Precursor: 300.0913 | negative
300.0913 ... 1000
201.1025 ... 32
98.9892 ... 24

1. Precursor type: [M-H]-
2. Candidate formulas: C13H19NO5S (+0.6 ppm), C8H20ClN5O3S (+3.4 ppm), C14H15N5OS (-3.8 ppm), C8H14F3N5O4 (-4.0 ppm); 17 CHNOPSFCl formulas within 5 ppm
3. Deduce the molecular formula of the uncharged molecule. C14H15N5OS
4. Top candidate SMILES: CC(C)CC(=O)Nc1cccc(-c2nn3cnnc3s2)c1
5. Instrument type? Orbitrap ID-X
6. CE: NCE 20
